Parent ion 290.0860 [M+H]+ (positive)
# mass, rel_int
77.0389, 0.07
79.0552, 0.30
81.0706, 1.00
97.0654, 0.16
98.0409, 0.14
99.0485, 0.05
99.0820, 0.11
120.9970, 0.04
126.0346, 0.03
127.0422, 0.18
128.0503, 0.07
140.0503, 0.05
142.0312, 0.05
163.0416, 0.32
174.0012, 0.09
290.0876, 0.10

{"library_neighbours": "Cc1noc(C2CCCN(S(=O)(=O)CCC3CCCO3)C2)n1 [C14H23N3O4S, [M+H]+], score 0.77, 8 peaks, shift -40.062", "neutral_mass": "289.0784", "formula": "C12H16FNO4S", "precursor_ion": "C12H17FNO4S+", "fragments": "163.0416 C6H11O3S+, 97.0654 C6H9O+, 81.0706 C6H9+", "diagnostic_ions": "77.0389 = phenyl", "smiles": "O=S(=O)(CC1CCCCO1)Nc1cc(O)cc(F)c1", "instrument": "Bruker timsTOF Pro 2", "collision_energy": "20/40/60 eV combined", "ccs": "161.5"}
